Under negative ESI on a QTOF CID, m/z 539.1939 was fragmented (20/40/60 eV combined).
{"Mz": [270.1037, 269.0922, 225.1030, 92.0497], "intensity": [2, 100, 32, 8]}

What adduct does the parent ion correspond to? [2M-H]-. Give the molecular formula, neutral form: C15H14N2O3. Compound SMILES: Cc1cccc(C(=O)NCc2cccc(C(=O)O)c2)n1.
